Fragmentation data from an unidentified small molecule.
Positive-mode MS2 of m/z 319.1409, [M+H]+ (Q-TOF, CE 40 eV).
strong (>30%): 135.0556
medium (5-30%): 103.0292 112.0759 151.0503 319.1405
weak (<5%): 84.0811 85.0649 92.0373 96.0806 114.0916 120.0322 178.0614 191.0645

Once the [M+H]+ adduct is accounted for, M = 319.1409 - 1.0073 = 318.1336 Da.
Formula: C15H18N4O4, +2.6 ppm, RDBE 9 (one of 43 candidates at 10 ppm).
Annotated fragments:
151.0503 C7H7N2O2+, loss of C8H12N2O2
135.0556 C7H7N2O+, loss of C8H12N2O3
112.0759 C6H10NO+, loss of C9H9N3O3
84.0811 C5H10N+, loss of C10H9N3O4
Proposed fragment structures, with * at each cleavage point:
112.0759 *C1CCCCN(*)C1=O
Answer: C15H18N4O4, o1nc(-c2ccnc(OC)c2)nc1CN1CCCCC(O)C1=O
